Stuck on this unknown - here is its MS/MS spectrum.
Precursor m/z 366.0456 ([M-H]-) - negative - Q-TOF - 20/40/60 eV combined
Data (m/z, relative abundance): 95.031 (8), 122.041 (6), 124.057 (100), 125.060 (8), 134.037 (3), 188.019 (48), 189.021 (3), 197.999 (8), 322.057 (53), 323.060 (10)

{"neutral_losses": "CO2 (carbon dioxide) to 322.057", "formula": "C16H14FNO6S", "smiles": "CN(c1ccc(F)cc1)S(=O)(=O)c1cc2c(c(C(=O)O)c1)OCCO2"}
